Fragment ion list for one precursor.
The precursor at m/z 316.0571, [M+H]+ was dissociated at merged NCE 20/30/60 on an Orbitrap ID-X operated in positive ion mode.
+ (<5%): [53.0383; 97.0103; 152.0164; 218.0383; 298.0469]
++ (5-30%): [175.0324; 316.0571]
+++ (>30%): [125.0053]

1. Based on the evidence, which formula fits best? C15H13N3OS2
2. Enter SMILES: Cc1ccc(C(=O)NCc2nccnc2-c2ccsc2)s1
